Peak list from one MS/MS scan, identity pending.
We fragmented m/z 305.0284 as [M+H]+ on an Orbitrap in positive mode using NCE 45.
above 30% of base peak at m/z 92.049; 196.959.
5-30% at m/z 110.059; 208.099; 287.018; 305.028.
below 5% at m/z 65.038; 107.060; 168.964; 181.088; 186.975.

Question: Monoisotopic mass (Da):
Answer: 304.0211
Question: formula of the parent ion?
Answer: C14H14BrN2O+
Question: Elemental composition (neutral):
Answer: C14H13BrN2O
Question: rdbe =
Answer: 9
Question: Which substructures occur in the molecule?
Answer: amide, benzene ring, pyridine, aryl bromide
Question: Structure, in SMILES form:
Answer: Cc1ccc(C(=O)NCc2cccnc2)cc1Br
